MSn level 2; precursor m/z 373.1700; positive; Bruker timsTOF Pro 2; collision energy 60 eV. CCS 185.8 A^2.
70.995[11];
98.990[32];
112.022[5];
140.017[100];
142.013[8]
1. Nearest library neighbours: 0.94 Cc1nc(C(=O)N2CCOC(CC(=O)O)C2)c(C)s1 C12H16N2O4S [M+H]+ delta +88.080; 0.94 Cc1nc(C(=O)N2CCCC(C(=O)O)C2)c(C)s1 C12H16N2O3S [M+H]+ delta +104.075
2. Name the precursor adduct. [M+H]+
3. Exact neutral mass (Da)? 372.1620
4. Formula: C19H24N4O2S
5. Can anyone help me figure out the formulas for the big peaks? 140.017 C6H6NOS+, 112.022 C5H6NS+
6. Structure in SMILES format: CC(=O)N1CCN(Cc2ccc(NC(=O)c3nc(C)sc3C)cc2)CC1
